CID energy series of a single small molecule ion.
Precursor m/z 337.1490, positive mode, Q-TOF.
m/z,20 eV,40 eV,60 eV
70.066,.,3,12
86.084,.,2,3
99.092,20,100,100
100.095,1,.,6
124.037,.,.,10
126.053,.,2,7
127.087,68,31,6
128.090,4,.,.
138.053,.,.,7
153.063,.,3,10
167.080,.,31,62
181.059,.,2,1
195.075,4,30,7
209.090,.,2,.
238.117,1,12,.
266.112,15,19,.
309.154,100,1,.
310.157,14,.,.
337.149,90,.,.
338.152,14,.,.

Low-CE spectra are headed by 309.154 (C12H20F3N4O2+); high-CE spectra are headed by 99.092 (C5H11N2+).
{"adduct": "[M+H]+", "fragments": "309.154 C12H20F3N4O2+; 266.112 C10H15F3N3O2+; 238.117 C9H15F3N3O+; 195.075 C7H10F3N2O+; 167.080 C6H10F3N2+; 153.063 C5H8F3N2+; 127.087 C6H11N2O+; 99.092 C5H11N2+", "formula": "C13H19F3N4O3", "smiles": "CN1CCN(CC(=O)N2CCN(CC(F)(F)F)C(=O)C2)CC1=O", "name": "1-methyl-4-{2-oxo-2-[3-oxo-4-(2,2,2-trifluoroethyl)piperazin-1-yl]ethyl}piperazin-2-one"}
